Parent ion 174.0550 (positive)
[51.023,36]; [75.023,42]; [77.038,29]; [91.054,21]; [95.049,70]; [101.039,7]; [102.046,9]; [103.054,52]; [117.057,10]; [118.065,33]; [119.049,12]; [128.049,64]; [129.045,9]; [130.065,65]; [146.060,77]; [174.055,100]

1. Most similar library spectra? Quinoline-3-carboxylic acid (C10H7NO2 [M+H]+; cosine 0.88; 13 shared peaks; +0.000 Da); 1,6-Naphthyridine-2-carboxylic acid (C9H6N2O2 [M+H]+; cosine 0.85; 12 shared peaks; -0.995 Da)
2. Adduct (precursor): [M+H]+
3. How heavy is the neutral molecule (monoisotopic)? 173.0477
4. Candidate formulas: C10H7NO2 (+0.3 ppm)
5. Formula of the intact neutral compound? C10H7NO2
6. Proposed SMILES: O=C(O)c1ccnc2ccccc12
7. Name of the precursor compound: Quinoline-4-carboxylic acid
8. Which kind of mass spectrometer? Orbitrap ID-X, MSn scans merged into one pseudo-MS2
9. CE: stepped or merged NCE 20/40/60
